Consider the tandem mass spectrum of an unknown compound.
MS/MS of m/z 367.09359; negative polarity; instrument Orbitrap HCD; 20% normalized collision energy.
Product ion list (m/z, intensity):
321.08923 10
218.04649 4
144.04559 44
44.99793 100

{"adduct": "[M+HCOO]-", "formula": "C18H14N2O4", "smiles": "O=C(NCc1cc(-c2ccccc2)on1)c1ccc2c(c1)OCO2"}
